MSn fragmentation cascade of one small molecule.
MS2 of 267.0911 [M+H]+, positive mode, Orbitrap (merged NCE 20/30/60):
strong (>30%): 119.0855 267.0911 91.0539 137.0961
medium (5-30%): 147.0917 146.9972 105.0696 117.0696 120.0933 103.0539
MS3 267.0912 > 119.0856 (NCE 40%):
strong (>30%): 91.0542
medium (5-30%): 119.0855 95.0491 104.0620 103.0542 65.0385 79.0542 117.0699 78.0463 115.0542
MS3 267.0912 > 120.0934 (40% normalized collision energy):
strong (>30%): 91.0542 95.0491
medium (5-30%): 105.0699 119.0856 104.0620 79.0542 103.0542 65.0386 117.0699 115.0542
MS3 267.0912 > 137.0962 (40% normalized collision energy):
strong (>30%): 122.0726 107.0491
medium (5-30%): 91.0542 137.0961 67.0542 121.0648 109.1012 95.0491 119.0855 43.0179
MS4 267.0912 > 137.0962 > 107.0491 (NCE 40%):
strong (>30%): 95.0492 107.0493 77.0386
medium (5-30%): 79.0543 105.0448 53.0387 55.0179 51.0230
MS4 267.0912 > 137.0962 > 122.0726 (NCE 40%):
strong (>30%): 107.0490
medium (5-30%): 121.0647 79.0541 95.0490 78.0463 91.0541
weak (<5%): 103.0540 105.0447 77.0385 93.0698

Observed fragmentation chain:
C11H15N4O2S+ -(C2H4N4O2S)-> C9H11+
C11H15N4O2S+ -(C2H3N4O2S)-> C9H12+
- what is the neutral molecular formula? C11H14N4O2S
- SMILES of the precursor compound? Cc1cc(C)c(S(=O)(=O)Nc2ncn[nH]2)c(C)c1
